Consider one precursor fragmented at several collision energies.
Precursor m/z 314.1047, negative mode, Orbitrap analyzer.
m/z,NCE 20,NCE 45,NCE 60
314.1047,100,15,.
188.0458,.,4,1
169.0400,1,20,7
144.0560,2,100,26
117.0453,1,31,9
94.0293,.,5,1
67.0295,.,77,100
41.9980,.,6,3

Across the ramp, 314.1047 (C18H12N5O-) is the base peak at the low end and 67.0295 (C3H3N2-) at the high end.
1. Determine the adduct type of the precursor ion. [M-H]-
2. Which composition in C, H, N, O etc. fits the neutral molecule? C18H13N5O
3. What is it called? 6-(1H-pyrazol-1-yl)-N-(5-quinolinyl)nicotinamide
4. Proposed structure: O=C(Nc1cccc2ncccc12)c1ccc(-n2cccn2)nc1
